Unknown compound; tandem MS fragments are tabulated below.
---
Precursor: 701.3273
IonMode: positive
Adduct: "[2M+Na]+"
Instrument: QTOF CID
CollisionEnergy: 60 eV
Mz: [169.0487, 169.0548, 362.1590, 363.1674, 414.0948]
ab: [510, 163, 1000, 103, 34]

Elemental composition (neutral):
C18H21N5O2
Propose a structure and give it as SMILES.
COc1ccccc1-c1cn(Cc2noc(C3CCCCC3)n2)nn1
